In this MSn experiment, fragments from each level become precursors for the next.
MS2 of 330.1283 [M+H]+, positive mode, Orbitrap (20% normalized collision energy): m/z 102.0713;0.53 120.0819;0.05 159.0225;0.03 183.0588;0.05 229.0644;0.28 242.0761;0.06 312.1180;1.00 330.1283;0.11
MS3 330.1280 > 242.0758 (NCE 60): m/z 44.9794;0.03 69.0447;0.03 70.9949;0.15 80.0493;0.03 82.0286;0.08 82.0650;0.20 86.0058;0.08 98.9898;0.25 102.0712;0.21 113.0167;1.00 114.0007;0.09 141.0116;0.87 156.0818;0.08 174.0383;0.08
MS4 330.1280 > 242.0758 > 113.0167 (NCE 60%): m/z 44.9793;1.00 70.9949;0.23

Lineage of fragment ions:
C14H21FN3O3S+ -(C4H8O2)-> C10H13FN3OS+ -(C6H8FNO)-> C4H5N2S+
Which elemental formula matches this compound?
C14H20FN3O3S
What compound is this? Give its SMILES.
CC(C)C(=O)Nc1nc(CC(=O)N2CC(F)CC2CO)cs1
